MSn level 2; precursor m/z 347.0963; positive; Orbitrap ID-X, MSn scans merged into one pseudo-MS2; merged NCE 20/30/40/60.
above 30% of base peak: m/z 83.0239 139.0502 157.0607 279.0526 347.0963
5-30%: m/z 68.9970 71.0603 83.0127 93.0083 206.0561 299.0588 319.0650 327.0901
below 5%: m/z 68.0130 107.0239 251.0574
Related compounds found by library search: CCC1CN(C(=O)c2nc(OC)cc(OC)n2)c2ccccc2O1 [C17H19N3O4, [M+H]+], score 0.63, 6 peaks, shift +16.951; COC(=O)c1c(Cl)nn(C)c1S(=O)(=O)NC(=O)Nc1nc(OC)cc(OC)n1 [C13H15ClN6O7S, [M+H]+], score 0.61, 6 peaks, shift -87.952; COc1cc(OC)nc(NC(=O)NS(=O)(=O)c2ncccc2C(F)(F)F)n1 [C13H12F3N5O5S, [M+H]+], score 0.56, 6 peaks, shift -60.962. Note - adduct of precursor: [M+H]+. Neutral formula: C13H13F3N4O4. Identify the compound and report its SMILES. CCOC(=O)c1cnn(-c2nc(OC)cc(OC)n2)c1C(F)(F)F.
